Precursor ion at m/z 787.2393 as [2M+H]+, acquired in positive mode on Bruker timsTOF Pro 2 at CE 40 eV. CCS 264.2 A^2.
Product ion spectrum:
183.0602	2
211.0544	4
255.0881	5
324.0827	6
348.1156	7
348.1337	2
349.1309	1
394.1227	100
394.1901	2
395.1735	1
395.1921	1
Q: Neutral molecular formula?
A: C18H20FN3O4S
Q: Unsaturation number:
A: 10
Q: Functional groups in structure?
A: carboxylic acid, amide, benzene ring, thiazole, aryl fluoride
Q: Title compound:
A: 3-(4-fluorophenyl)-2-{2-[2-(2-methylpropanamido)-1,3-thiazol-4-yl]acetamido}propanoic acid
Q: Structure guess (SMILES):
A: CC(C)C(=O)Nc1nc(CC(=O)NC(Cc2ccc(F)cc2)C(=O)O)cs1
